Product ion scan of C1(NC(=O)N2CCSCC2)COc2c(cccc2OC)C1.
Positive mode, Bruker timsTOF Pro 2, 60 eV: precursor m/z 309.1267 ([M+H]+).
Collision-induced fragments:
70.029 22 C3H4NO+
76.022 89 C2H6NS+
77.039 33 C6H5+
79.054 14 C6H7+
85.011 8 C4H5S+
87.027 14 C4H7S+
91.055 19 C7H7+
94.042 5 C6H6O+
102.001 5 C3H4NOS+
102.038 10 C4H8NS+
103.055 100 C8H7+
104.054 76 C4H10NS+
105.071 17 C8H9+
120.058 6 C8H8O+
122.036 5 C7H6O2+
130.032 11 C5H8NOS+
131.051 3
135.080 5 C9H11O+
147.045 13 C9H7O2+
171.059 6 C7H11N2OS+
